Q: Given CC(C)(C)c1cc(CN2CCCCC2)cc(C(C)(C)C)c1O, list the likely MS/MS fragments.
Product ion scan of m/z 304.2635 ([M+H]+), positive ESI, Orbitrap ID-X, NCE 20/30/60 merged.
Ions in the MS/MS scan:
- large, over 30%: 219.1744 [C15H23O+] 203.1428 [C14H19O+]
- medium, 5 to 30%: 86.0960 [C5H12N+] 304.2639 [C20H34NO+]
- small, up to 5%: 121.1007 [C9H13+] 119.0851 [C9H11+] 133.1006 [C10H13+] 161.1322 [C12H17+]
